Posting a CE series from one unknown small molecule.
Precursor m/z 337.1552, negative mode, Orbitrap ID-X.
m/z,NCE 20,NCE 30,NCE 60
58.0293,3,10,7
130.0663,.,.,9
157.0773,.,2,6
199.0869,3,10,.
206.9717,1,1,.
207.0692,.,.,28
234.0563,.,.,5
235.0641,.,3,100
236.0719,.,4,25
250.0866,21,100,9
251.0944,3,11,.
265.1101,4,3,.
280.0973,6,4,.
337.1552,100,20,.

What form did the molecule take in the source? [M-H]-. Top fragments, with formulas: 251.0944 C16H13NO2-, 250.0866 C16H12NO2-, 199.0869 C12H11N2O-. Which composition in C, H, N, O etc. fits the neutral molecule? C20H22N2O3. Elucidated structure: COc1cccc(C(CNC(C)=O)c2c[nH]c3ccccc23)c1OC.
